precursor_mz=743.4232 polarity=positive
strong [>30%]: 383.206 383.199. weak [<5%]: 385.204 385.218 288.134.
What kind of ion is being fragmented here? [2M+Na]+. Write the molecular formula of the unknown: C19H28N4O3. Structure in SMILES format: O=C(CCC1CCCO1)NCCC(=O)N1CCN(c2ccccn2)CC1. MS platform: Bruker timsTOF Pro 2. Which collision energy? 40 eV. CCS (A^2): 275.8.
